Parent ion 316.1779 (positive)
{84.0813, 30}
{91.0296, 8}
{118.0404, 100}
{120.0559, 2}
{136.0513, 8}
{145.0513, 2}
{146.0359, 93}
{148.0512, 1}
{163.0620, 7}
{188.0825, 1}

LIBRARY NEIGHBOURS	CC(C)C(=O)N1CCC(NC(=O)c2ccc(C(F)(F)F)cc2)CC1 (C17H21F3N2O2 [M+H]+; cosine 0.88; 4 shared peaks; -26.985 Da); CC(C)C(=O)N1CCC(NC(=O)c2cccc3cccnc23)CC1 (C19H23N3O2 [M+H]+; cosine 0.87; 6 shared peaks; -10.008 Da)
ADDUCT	[M+H]+
FORMULA	C16H21N5O2
FRAGMENTS	163.0620 C7H7N4O+; 146.0359 C7H4N3O+; 118.0404 C6H4N3+; 84.0813 C5H10N+
RDBE	9
SMILES	CC(C)n1ncc2cc(C(=O)NC3CCCCNC3=O)cnc21
INSTRUMENT	Bruker timsTOF Pro 2
COLLISION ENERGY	60 eV
